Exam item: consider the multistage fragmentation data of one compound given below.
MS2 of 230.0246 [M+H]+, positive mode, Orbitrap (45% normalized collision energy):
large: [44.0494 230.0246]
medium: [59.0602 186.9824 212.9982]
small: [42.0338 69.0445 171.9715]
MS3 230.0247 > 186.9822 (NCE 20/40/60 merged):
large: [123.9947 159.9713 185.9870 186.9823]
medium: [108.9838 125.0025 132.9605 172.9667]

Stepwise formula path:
C9H10Cl2N3+ -(C2H5N)-> C7H5Cl2N2+
1. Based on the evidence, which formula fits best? C9H9Cl2N3
2. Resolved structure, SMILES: Clc1cccc(Cl)c1NC1=NCCN1
3. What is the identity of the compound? clonidine
